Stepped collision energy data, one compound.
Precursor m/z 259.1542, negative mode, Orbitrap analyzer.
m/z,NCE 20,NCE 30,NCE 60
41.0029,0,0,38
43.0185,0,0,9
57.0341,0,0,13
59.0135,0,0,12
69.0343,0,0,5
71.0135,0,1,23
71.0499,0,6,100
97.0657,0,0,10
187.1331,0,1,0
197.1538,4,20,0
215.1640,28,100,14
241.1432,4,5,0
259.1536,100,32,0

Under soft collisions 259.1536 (C13H23O5-) leads; under hard collisions 71.0499 (C4H7O-) leads.
1. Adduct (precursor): [M-H]-
2. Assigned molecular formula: C13H24O5
3. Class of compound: Medium-chain hydroxy acids and derivatives
4. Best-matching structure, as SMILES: CC(O)CCCCCCC(CCC(=O)O)C(=O)O
